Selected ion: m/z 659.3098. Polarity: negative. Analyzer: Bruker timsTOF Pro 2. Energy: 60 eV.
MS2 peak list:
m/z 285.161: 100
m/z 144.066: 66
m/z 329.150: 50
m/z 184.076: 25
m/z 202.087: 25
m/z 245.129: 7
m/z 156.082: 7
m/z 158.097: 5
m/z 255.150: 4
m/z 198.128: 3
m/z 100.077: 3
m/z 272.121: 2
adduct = [2M-H]-
neutral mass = 330.1580
formula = C18H22N2O4
smiles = CCc1cccc2c(CC(=O)N3CCOC(CC(=O)O)C3)c[nH]c12
name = 2-{4-[2-(7-ethyl-1H-indol-3-yl)acetyl]morpholin-2-yl}acetic acid
